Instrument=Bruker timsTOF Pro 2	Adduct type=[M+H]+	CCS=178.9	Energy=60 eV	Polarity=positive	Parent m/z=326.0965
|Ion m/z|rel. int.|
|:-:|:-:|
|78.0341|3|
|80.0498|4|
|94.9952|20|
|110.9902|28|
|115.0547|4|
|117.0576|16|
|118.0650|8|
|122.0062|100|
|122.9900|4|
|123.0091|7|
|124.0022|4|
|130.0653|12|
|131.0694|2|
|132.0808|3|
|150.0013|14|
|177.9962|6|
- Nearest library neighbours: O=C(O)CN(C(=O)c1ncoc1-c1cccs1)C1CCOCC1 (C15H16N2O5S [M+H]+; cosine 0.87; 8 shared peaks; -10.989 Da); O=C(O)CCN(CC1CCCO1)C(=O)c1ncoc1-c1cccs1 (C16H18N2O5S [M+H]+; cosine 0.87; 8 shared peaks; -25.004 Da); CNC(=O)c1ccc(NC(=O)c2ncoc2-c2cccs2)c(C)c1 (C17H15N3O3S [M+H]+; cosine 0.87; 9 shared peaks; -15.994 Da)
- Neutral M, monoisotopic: 325.0885
- Top-ranked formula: C17H15N3O2S
- MS2 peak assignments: 177.9962 C8H4NO2S+, 150.0013 C7H4NOS+, 130.0653 C9H8N+, 122.0062 C6H4NS+, 118.0650 C8H8N+, 117.0576 C8H7N+, 115.0547 C9H7+, 80.0498 C5H6N+
- Deduced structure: O=C(c1ncoc1-c1cccs1)N1CCCC1c1cccnc1
